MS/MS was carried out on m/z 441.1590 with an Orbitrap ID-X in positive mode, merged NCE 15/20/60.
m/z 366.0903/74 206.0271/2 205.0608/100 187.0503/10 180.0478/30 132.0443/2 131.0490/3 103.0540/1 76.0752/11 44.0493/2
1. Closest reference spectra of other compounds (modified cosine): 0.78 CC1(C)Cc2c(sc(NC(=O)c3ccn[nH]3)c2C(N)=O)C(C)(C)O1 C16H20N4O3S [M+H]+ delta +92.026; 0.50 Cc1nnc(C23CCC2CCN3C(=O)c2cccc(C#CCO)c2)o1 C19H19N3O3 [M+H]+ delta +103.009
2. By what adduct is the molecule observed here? [M+H]+
3. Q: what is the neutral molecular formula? C22H24N4O4S
4. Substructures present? amide, phenol, methoxy, benzene ring, thiophene, pyrazole
5. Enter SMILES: COCCNC(=O)c1c(NC(=O)c2cc(-c3ccccc3O)n[nH]2)sc2c1CCCC2
